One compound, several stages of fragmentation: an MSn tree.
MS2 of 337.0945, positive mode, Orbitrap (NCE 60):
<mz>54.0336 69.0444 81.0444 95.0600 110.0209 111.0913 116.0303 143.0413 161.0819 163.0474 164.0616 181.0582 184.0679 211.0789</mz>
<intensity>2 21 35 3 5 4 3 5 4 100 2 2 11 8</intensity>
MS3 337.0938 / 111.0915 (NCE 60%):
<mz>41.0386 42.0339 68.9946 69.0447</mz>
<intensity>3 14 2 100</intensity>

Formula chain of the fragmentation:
C12H16F3N4O2S+, minus C6H5F3N2O2S gives C6H11N2+
Precursor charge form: [M+H]+
Assigned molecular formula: C12H15F3N4O2S
Q: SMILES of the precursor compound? CC(C)n1ccnc1S(=O)(=O)Cc1cc(C(F)(F)F)nn1C
